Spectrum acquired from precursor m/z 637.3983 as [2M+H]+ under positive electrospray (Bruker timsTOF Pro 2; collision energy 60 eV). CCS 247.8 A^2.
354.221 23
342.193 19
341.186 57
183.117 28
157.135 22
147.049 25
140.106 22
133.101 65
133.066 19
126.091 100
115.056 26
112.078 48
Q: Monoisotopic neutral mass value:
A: 318.1943
Q: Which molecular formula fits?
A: C18H26N2O3
Q: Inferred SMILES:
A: CCOc1ccccc1C(CC(=O)N1CCCCC1)NC(C)=O
Q: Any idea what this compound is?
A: N-[1-(2-ethoxyphenyl)-3-oxo-3-(piperidin-1-yl)propyl]acetamide
